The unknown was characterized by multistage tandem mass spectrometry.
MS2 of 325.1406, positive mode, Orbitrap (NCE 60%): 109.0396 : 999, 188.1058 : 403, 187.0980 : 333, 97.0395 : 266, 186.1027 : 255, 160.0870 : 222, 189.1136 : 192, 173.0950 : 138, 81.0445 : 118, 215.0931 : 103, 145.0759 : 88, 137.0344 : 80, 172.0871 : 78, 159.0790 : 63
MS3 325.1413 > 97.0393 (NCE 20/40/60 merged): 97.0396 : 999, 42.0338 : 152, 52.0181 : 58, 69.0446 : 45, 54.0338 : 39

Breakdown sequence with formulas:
C16H17N6O2+ -(C12H12N4O)-> C4H5N2O+
ADDUCT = [M+H]+
FORMULA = C16H16N6O2
SMILES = Cn1cc(-c2cc(CNC(=O)Cn3ncccc3=O)ccn2)cn1
